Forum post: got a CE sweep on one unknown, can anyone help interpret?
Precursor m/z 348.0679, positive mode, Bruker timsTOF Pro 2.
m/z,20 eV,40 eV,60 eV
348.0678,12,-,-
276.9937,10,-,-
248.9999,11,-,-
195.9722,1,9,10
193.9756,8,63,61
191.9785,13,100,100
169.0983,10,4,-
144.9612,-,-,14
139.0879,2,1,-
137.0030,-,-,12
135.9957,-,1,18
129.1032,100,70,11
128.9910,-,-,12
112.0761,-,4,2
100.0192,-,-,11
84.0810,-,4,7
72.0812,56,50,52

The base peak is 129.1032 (C6H13N2O+) when the collision energy is low and 191.9785 (C7H5Cl2FN+) when it is high.
{"adduct": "[M+H]+", "fragments": "276.9937 C10H8Cl2FN2O2+; 248.9999 C9H8Cl2FN2O+; 191.9785 C7H5Cl2FN+; 169.0983 C8H13N2O2+; 144.9612 C6H3Cl2+; 129.1032 C6H13N2O+; 128.9910 C6H3ClF+; 72.0812 C4H10N+", "formula": "C14H16Cl2FN3O2", "smiles": "O=C(CNc1c(F)cc(Cl)cc1Cl)NCC(=O)N1CCCC1", "name": "2-[(2,4-dichloro-6-fluorophenyl)amino]-N-[2-oxo-2-(pyrrolidin-1-yl)ethyl]acetamide"}
